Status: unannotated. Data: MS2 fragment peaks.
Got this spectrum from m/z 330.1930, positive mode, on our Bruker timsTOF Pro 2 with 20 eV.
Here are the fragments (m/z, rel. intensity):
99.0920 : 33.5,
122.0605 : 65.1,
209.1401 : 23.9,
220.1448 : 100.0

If [M+H]+ is correct, the neutral compound is 330.1930 - 1.0073 = 329.1857 Da.
Accurate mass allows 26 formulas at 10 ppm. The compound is C17H23N5O2 (+1.7 ppm, 9 rings plus double bonds).
Fragment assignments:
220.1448 C12H18N3O+, loss of C5H6N2O
209.1401 C10H17N4O+, loss of C7H7NO
122.0605 C7H8NO+, loss of C10H16N4O
99.0920 C5H11N2+, loss of C12H13N3O2
Compound: Cc1cc(C)c(C(=O)N2CCN(C)C(c3nc(C4CC4)no3)C2)[nH]1; Formula: C17H23N5O2
